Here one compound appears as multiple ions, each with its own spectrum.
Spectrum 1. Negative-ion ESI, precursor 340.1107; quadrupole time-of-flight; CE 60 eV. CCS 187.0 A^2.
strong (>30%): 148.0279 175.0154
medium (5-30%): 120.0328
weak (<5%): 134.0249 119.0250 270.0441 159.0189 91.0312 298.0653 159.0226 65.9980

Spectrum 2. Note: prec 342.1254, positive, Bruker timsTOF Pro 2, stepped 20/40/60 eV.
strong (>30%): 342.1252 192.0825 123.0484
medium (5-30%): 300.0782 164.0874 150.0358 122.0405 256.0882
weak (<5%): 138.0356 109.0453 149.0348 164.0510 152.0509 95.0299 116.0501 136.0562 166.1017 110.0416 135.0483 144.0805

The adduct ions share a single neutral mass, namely 341.1180 from 340.1107 as [M-H]-; 341.1181 from 342.1254 as [M+H]+.
{"formula": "C18H16FN3O3", "fragments": "from the [M+H]+ precursor, 300.0782 C15H11FN3O3+, 192.0825 C11H11FNO+, 164.0874 C10H11FN+, 150.0358 C8H5FNO+, 123.0484 C7H6FN+", "smiles": "O=C(Nc1ccc2oc(=O)[nH]c2c1)c1ccc(N2CCCC2)c(F)c1"}
